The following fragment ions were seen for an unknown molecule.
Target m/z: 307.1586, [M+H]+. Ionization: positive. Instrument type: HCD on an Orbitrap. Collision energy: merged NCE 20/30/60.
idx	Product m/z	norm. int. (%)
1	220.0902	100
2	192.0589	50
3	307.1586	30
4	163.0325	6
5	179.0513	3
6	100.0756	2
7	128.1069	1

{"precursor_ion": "C15H23N4OS+", "fragments": "220.0902 C11H14N3S+, 192.0589 C9H10N3S+, 179.0513 C8H9N3S+, 163.0325 C8H7N2S+", "formula": "C15H22N4OS", "rdbe": "7", "smiles": "N(CCCN1CCOCC1)c1ncnc2sc(C)c(C)c12"}
